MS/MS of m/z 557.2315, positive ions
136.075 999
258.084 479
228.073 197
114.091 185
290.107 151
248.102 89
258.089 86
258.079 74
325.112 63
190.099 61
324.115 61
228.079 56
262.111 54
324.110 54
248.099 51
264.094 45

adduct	[2M+Na]+
neutral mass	267.1219
formula	C12H17N3O4
fragments	258.084 C11H13N3NaO3+; 248.102 C12H14N3O3+; 190.099 C10H12N3O+; 114.091 C6H12NO+
groups	carboxylic acid, amide, methoxy, pyrrolidine, pyrazole
name	2-(methoxymethyl)-1-(1-methyl-1H-pyrazole-4-carbonyl)pyrrolidine-2-carboxylic acid
smiles	COCC1(C(=O)O)CCCN1C(=O)c1cnn(C)c1
instrument	Bruker timsTOF Pro 2
collision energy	60 eV
ccs	226.1
